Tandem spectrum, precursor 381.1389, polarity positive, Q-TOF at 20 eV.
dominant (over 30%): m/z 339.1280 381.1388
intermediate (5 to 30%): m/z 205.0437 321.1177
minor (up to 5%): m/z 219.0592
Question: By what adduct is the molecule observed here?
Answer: [M+H]+
Question: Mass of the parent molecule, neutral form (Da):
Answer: 380.1307
Question: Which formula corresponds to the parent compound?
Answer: C20H20N4O2S
Question: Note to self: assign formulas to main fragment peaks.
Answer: 339.1280 C18H19N4OS+, 321.1177 C18H17N4S+, 205.0437 C10H9N2OS+
Question: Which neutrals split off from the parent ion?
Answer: C2H2O (ketene) to 339.1280
Question: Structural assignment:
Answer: CC(=O)N1CCc2cccc(NC(=O)c3csc(-c4ccc(C)n4C)n3)c21
